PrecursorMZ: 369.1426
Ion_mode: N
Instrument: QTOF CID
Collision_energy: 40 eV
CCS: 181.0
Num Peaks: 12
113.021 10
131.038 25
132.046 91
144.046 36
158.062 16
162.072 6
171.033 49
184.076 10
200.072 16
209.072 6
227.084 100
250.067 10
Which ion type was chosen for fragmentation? [M-H]-. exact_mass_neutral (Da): 370.1493. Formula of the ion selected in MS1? C21H19F2N2O2-. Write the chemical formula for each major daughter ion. 227.084 C13H11N2O2-, 171.033 C10H5NO2-, 132.046 C8H6NO-. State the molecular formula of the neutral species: C21H20F2N2O2. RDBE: 12. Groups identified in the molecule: amide, methoxy, benzene ring, indole, aryl fluoride. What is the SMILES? c12c(CC(=O)N(Cc3ccc(F)cc3F)C3CC3)c[nH]c1cccc2OC. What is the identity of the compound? N-cyclopropyl-N-[(2,4-difluorophenyl)methyl]-2-(4-methoxy-1H-indol-3-yl)acetamide.
